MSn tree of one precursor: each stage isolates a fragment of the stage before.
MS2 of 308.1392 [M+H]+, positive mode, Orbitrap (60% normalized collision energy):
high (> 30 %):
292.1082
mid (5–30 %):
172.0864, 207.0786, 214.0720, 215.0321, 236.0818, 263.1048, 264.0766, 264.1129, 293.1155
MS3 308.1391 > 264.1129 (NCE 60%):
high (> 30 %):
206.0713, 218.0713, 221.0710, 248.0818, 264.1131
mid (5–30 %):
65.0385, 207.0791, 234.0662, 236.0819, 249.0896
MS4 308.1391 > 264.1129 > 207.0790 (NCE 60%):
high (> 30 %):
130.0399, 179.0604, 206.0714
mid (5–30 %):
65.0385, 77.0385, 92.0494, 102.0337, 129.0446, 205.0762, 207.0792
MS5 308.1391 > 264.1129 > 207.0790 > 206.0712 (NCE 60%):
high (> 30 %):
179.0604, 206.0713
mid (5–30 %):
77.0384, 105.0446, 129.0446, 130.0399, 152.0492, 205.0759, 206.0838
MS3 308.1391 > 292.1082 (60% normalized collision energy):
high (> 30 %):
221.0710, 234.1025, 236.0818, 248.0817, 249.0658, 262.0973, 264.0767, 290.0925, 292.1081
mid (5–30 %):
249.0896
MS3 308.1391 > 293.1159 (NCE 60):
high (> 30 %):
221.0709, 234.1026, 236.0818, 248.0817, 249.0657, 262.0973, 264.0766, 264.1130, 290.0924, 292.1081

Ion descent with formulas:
C18H18N3O2+ -(C2H4O)-> C16H14N3O+
C18H18N3O2+ -(CH4)-> C17H14N3O2+
C18H18N3O2+ -(CH3)-> C17H15N3O2+
1. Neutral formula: C18H17N3O2
2. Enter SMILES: COc1ccc(C2=Nc3ccccc3N3CCN=C23)cc1OC
3. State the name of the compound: 4-(3,4-dimethoxyphenyl)-1,2-dihydroimidazo[1,2-a]quinoxaline
